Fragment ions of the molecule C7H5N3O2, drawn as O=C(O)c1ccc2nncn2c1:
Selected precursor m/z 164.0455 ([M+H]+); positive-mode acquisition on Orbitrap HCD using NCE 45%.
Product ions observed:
strong (over 30%): 136.0504 [C6H6N3O+] / 164.0454 [C7H6N3O2+]
medium (5 to 30%): 64.0179 / 93.0444 / 118.0397 [C6H4N3+] / 119.0238 / 120.0554 [C6H6N3+] / 137.0343 / 146.0349 [C7H4N3O+]
weak (up to 5%): 56.0492 / 66.0335 / 82.0285 / 96.0441 / 109.0393
